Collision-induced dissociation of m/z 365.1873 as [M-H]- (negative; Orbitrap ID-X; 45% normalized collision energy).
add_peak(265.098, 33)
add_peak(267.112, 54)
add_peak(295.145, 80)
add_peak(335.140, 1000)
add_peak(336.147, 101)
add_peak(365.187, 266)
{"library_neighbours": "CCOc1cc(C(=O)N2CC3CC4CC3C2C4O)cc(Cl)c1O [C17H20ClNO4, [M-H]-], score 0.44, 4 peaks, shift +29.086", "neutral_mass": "366.1943", "formula": "C22H26N2O3", "groups": "amide, benzene ring", "smiles": "CCOc1ccc(C(=O)Nc2ccc3c(c2)N(C(=O)C(C)C)CCC3)cc1"}
